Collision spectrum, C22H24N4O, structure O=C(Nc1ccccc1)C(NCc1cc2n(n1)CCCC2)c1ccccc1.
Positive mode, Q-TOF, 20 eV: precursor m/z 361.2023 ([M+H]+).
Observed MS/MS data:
above 30% of base peak: 135.0923 [C8H11N2+], 240.1504 [C15H18N3+], 361.2035 [C22H25N4O+]
5-30%: 228.1503 [C14H18N3+]
below 5%: 344.1756 [C22H22N3O+]
CCS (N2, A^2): 194.7
